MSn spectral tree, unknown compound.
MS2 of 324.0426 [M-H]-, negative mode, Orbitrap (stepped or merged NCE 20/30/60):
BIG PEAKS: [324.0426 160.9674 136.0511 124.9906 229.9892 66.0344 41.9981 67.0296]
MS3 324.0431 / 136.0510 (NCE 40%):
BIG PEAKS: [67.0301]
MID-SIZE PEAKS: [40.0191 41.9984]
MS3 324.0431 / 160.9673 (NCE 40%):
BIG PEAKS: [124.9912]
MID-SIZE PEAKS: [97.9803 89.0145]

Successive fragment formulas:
C13H12Cl2N5O-, minus C7H6Cl2N2 gives C6H6N3O-
C13H12Cl2N5O-, minus C8H9N3O gives C5H3Cl2N2-
Best-fit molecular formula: C13H13Cl2N5O. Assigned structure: O=C(c1ccn[nH]1)N1CCN(c2ncc(Cl)cc2Cl)CC1.
